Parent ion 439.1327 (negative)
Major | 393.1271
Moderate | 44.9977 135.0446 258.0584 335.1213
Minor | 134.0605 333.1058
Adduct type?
[M+HCOO]-
Formulas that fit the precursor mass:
C14H23F5N2O3S (-1.2 ppm), C22H22N2O3S (-1.6 ppm), C16H27ClF4O2S (-2.9 ppm); 73 CHNOPSFCl formulas within 5 ppm
What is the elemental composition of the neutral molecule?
C22H22N2O3S
For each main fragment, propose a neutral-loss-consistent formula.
393.1271 C22H21N2O3S-, 335.1213 C20H19N2OS-, 258.0584 C14H12NO2S-, 135.0446 C8H7O2-, 134.0605 C8H8NO-
What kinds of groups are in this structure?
amide; ketone; benzene ring; thiazole
SMILES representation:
CC(=O)c1ccc(OCC(=O)NCc2sc(-c3ccccc3C)nc2C)cc1
Which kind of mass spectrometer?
Orbitrap ID-X
Collision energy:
NCE 15
